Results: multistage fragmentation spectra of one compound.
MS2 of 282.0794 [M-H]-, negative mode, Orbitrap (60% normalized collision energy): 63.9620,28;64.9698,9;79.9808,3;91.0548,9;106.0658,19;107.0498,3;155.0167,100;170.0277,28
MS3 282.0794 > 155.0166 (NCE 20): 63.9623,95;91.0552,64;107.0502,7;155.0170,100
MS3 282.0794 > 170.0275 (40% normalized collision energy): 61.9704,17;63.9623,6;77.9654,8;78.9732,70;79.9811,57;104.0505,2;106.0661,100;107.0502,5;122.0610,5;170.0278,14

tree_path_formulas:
C13H16NO4S- -(C6H9NO2)-> C7H7O2S-
C13H16NO4S- -(C6H8O2)-> C7H8NO2S-
Formula	C13H17NO4S
Smiles	c1(S(=O)(=O)N2CCCC(C(=O)O)C2)ccc(C)cc1
